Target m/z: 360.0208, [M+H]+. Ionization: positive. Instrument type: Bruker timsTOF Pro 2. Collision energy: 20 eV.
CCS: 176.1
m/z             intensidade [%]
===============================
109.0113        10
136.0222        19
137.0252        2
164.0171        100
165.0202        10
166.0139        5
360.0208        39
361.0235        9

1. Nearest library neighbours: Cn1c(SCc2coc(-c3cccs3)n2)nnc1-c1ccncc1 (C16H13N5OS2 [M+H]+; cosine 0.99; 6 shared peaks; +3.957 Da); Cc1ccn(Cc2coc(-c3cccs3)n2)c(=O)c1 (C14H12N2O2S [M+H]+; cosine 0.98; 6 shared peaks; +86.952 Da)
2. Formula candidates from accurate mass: C16H10ClN3O3S (+1.1 ppm), C11H8ClF2N7OS (-9.0 ppm), C13H11ClF5NOS (-9.7 ppm); 137 CHNOPSFCl formulas within 10 ppm
3. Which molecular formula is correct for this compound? C16H10ClN3O3S
4. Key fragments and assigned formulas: 164.0171 C8H6NOS+, 136.0222 C7H6NS+
5. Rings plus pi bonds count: 13
6. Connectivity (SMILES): O=c1onc(-c2ccccc2Cl)n1Cc1coc(-c2cccs2)n1
